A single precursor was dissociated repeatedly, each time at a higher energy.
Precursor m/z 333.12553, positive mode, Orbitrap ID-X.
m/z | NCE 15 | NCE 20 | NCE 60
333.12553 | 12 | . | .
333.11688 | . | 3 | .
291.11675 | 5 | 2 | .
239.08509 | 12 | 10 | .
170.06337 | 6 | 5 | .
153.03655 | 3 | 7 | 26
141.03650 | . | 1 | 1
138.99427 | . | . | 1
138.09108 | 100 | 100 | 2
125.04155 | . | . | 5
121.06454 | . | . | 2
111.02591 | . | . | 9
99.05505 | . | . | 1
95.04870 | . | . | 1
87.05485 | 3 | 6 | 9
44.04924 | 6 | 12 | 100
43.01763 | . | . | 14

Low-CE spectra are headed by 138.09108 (C8H12NO+); high-CE spectra are headed by 44.04924 (C2H6N+).
Question: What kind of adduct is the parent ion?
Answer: [M+H]+
Question: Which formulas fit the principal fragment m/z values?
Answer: 239.08509 C11H15N2O2S+; 153.03655 C8H9OS+; 138.09108 C8H12NO+; 44.04924 C2H6N+; 43.01763 C2H3O+
Question: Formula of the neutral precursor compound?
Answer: C17H20N2O3S
Question: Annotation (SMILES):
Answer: CC(=O)c1ccc(CCNC(=O)NCCOc2ccccc2)s1
